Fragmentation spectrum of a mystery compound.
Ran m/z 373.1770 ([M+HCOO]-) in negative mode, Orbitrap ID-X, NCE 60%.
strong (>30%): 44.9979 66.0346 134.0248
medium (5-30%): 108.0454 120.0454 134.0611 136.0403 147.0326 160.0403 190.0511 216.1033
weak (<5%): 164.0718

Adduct [M+HCOO]- -> M = 373.1770 - 44.9982 = 328.1788 Da
The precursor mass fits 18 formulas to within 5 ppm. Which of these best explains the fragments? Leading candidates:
C19H24N2O3 +0.3 ppm, 100%
C17H26F2N2S +1.0 ppm, 100%
C12H24N8OS -1.8 ppm, 100%
C14H25ClN6O +2.9 ppm, 89%
C13H25N6O2P +3.5 ppm, 100%
Fragment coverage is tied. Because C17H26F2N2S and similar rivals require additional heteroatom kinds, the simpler C19H24N2O3 is chosen (+0.3 ppm; RDBE 9).
The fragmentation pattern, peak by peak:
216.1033 C13H14NO2-, loss of C7H11NO3
190.0511 C10H8NO3-, loss of C10H17NO2
147.0326 C8H5NO2-, loss of C12H20NO3
134.0611 C8H8NO-, loss of C12H17NO4
134.0248 C7H4NO2-, loss of C13H21NO3
108.0454 C6H6NO-, loss of C14H19NO4
66.0346 C4H4N-, loss of C16H21NO5
The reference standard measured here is N-(3,4-dihydro-2H-1,5-benzodioxepin-7-yl)-4-methyl-2-(1H-pyrrol-1-yl)pentanamide, C19H24N2O3, CC(C)CC(C(=O)Nc1ccc2c(c1)OCCCO2)n1cccc1.
